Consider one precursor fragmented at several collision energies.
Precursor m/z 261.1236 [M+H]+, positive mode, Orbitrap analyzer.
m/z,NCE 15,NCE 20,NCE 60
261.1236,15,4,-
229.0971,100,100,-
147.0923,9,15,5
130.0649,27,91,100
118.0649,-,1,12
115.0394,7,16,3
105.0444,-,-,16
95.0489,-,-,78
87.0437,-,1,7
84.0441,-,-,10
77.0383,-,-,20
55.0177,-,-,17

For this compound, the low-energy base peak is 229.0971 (C13H13N2O2+) and the high-energy base peak is 130.0649 (C9H8N+).
1. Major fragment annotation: 229.0971 C13H13N2O2+; 147.0923 C9H11N2+; 130.0649 C9H8N+; 118.0649 C8H8N+; 115.0394 C5H7O3+; 105.0444 C6H5N2+; 77.0383 C6H5+; 55.0177 C3H3O+
2. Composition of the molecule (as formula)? C14H16N2O3
3. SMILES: COC(=O)CCC(=O)N1CCC(c2ccccc2)=N1
